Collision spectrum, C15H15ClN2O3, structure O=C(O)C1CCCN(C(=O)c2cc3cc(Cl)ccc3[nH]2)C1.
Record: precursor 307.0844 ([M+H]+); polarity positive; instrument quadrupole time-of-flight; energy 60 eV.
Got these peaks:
intense, over 30%: 122.9997. moderate, 5 to 30%: 150.0121 [C8H5ClN+]	178.0060 [C9H5ClNO+]	84.0805 [C5H10N+]	179.0111	112.0772 [C6H10NO+]	145.0508. faint, up to 5%: 150.0218 [C10H2N2+].
CCS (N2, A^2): 169.5
